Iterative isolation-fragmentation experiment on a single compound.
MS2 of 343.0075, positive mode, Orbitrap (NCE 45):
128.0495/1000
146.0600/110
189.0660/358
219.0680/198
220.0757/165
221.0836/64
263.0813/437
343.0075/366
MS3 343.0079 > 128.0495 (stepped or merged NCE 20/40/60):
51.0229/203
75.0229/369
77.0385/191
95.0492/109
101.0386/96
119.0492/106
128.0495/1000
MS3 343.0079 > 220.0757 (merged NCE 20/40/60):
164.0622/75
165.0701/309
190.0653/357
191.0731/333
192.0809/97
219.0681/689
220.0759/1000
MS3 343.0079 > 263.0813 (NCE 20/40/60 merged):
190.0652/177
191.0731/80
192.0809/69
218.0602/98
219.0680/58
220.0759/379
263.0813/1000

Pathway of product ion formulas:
C16H12BrN2O2+ -(C7H6BrNO2)-> C9H6N+
C16H12BrN2O2+ -(CH2BrNO)-> C15H10NO+
C16H12BrN2O2+ -(BrH)-> C16H11N2O2+
1. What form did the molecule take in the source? [M+H]+
2. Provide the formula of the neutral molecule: C16H11BrN2O2
3. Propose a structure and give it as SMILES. NC(=O)c1cc(Oc2ccc(Br)cc2)nc2ccccc12
4. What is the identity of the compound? 2-(4-bromophenoxy)quinoline-4-carboxamide
